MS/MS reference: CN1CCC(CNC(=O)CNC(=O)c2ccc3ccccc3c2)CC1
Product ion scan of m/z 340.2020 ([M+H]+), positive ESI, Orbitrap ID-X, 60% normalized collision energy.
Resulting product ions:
mass	112.112	127.054	145.065	155.049	155.060
Height	251	54	466	999	130
